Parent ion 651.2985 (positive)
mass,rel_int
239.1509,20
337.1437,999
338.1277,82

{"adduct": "[2M+Na]+", "neutral_mass": "314.1543", "formula": "C17H19FN4O", "fragments": "337.1437 C17H19FN4NaO+", "instrument": "Bruker timsTOF Pro 2", "collision_energy": "60 eV", "ccs": "265.6"}
